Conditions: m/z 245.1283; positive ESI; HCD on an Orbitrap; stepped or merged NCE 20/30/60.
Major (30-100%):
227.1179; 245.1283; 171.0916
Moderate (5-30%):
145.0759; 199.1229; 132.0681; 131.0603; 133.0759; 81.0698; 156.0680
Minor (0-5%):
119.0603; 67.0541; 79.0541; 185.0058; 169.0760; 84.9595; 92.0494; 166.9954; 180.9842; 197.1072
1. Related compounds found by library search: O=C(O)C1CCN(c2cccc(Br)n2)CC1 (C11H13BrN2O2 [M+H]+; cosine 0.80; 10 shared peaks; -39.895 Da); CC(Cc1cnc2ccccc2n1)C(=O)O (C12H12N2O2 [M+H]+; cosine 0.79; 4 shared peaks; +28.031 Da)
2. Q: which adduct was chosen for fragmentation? [M+H]+
3. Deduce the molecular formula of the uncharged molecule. C14H16N2O2
4. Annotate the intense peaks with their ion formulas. 227.1179 C14H15N2O+; 199.1229 C13H15N2+; 171.0916 C11H11N2+; 145.0759 C9H9N2+; 133.0759 C8H9N2+; 132.0681 C8H8N2+; 131.0603 C8H7N2+; 81.0698 C6H9+
5. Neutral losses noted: H2O (water) to 227.1179; CH2O2 (formic acid (or H2O + CO)) to 199.1229
6. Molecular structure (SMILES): O=C(O)C1CCCCC1c1nc2ccccc2[nH]1
